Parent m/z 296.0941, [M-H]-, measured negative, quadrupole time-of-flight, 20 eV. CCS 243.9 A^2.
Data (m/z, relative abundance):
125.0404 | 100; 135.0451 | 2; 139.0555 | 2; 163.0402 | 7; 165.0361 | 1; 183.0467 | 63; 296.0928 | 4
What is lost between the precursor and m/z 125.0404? C7H9NO4
From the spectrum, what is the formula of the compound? C14H16FNO5
Groups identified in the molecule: carboxylic acid, amide, benzene ring, morpholine, aryl fluoride
Give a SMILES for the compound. Cc1ccc(F)c(OCC(=O)N2CCOCC2C(=O)O)c1
